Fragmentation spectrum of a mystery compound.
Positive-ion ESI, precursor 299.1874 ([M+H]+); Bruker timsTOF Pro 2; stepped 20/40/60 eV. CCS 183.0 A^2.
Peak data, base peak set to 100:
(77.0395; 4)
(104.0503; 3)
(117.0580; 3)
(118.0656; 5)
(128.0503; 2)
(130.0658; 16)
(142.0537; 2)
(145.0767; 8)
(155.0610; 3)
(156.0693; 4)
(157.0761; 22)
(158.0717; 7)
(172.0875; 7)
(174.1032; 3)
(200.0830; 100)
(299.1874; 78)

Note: [M+H]+ assumed; M = 299.1874 - 1.0073 = 298.1801 Da.
17 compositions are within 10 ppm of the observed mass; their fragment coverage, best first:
C17H22N4O +2.6 ppm, 100%
C9H26N6O3S +4.7 ppm, 76%
C9H24ClFN8 +1.6 ppm, 53%
C10H19FN10 +7.7 ppm, 26%
C14H23FN4O2 -1.3 ppm, 8%
Since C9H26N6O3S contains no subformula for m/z 174.1032, and C17H22N4O yields C10H12N3+, the latter is preferred.
C17H22N4O (+2.6 ppm, RDBE 9) gives the best fit to the product ions.
The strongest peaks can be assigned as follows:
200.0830 C11H10N3O+, loss of C6H13N
172.0875 C10H10N3+, loss of C7H13NO
158.0717 C9H8N3+, loss of C8H15NO
157.0761 C10H9N2+, loss of C7H14N2O
145.0767 C9H9N2+, loss of C8H14N2O
This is 1-(5-methyl-1-phenyl-1H-pyrazol-4-yl)-3-[(1-methylcyclobutyl)methyl]urea (C17H22N4O): Cc1c(NC(=O)NCC2(C)CCC2)cnn1-c1ccccc1
